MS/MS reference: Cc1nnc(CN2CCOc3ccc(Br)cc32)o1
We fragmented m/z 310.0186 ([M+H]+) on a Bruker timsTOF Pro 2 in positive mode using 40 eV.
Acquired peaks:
major, 30-100% at m/z 225.9871 [C9H9BrNO+].
moderate, 5-30% at m/z 197.9551 [C7H5BrNO+],146.0614 [C9H8NO+].
minor, 0-5% at m/z 184.9605 [C7H6BrO+],142.9495 [C5H4Br+],119.0363.
Collision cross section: 160.0
